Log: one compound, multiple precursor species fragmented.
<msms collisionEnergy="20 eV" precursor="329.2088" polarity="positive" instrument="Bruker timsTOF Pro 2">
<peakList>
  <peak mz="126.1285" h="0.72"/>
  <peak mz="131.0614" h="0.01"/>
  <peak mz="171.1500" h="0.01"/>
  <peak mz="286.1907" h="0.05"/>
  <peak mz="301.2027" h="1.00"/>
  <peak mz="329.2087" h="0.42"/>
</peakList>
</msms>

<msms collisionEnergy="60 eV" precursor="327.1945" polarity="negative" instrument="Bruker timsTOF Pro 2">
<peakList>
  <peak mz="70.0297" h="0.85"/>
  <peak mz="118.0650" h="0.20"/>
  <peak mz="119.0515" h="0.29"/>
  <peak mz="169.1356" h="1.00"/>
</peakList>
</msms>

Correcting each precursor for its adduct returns 328.2015 from 329.2088 as [M+H]+; 328.2018 from 327.1945 as [M-H]-.
- Molecular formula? C17H24N6O
- Product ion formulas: from the [M+H]+ precursor, 126.1285 C8H16N+
- Predicted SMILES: CC(C(=O)NCc1ccc(-c2nnn[nH]2)cc1)N1CCCCCC1
- Name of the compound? 2-(azepan-1-yl)-N-{[4-(1H-1,2,3,4-tetrazol-5-yl)phenyl]methyl}propanamide
